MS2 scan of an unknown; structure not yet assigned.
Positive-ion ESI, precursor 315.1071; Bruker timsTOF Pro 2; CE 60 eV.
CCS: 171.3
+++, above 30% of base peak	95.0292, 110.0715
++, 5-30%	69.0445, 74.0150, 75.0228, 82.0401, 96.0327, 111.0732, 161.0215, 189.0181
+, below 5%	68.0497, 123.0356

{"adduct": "[M+H]+", "formula": "C13H13F3N4O2", "smiles": "Cn1cnnc1CCNC(=O)c1ccc(OC(F)(F)F)cc1"}
